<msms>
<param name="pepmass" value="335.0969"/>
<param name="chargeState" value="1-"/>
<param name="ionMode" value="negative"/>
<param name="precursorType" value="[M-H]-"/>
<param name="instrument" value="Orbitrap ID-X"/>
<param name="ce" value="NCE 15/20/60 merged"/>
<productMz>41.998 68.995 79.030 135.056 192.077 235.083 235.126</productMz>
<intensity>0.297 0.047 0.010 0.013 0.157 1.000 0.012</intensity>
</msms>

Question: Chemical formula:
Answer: C12H15F3N4O4
Question: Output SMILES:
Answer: Cn1c(=O)cc(N2CCC(NC(=O)OCC(F)(F)F)C2)[nH]c1=O
